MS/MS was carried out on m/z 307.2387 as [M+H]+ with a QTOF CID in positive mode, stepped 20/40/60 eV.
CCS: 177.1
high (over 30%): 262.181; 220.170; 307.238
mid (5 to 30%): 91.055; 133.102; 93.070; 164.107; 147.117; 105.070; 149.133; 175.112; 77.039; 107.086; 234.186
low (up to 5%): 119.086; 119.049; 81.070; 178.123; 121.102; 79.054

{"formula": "C18H30N2O2", "smiles": "CCNC(=O)CC12CC3CC(C1)CC(CC(=O)NCC)(C3)C2"}
